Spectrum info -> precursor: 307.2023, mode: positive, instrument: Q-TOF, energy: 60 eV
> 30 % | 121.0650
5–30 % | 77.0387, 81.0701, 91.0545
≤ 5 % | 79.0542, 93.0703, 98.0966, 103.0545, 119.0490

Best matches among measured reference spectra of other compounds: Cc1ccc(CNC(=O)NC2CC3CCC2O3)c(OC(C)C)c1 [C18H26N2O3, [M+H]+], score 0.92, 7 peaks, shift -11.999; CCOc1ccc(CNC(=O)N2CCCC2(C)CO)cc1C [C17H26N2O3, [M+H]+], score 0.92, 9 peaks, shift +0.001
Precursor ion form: [M+H]+
Candidate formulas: C17H26N2O3 (+2.2 ppm), C11H27N6O2P (+5.6 ppm), C17H26F4 (-6.7 ppm), C10H23FN8O2 (+7.3 ppm); 14 CHNOPSFCl formulas within 10 ppm
MolecularFormula: C17H26N2O3
What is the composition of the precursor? C17H27N2O3+
Motif-indicating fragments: 91.0545 = benzyl/tropylium, 77.0387 = phenyl
What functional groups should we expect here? alcohol, urea, benzene ring
Report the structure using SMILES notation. CCOc1ccc(CNC(=O)NCC2CCCC2O)cc1C
